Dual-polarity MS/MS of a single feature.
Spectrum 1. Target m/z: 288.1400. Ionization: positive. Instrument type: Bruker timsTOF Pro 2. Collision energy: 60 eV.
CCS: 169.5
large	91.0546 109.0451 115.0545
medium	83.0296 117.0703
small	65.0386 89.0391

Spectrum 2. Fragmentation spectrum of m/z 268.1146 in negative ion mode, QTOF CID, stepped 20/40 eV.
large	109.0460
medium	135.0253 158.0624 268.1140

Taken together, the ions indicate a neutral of 287.1327 from 288.1400 as [M+H]+; 287.1324 from 268.1146 as [M-H-H2O]-.
{"formula": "C17H18FNO2", "fragments": "from the [M+H]+ precursor, 117.0703 C9H9+, 115.0545 C9H7+, 109.0451 C7H6F+, 91.0546 C7H7+, 89.0391 C7H5+", "smiles": "O=C(Cc1ccc(F)cc1)NCC(O)Cc1ccccc1"}
